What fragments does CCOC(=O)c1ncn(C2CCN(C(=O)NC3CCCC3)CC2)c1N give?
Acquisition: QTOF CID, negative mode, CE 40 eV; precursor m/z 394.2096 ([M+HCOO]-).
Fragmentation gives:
Dominant (> 30 %): 237.135 / 154.062 / 108.020
